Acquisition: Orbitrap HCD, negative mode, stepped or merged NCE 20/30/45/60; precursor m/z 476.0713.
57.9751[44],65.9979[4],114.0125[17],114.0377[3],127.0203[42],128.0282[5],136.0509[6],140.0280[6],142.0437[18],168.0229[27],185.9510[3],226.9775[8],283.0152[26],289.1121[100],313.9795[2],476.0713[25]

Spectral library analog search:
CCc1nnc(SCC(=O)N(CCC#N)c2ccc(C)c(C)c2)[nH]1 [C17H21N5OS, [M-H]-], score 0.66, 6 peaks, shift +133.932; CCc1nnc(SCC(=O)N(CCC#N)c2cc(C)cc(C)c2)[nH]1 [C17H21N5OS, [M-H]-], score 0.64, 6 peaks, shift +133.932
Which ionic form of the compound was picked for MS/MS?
[M-H]-
Exact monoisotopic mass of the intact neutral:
477.0793
Neutral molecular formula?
C21H21Cl2N5O2S
Note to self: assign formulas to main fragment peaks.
289.1121 C14H17N4OS-; 168.0229 C8H7ClNO-; 57.9751 CNS-
functional_groups:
amide, thioether, benzene ring, aryl chloride
Tentative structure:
CC(NC(=O)CSc1nnc(CC(=O)Nc2ccc(Cl)c(Cl)c2)n1C)c1ccccc1
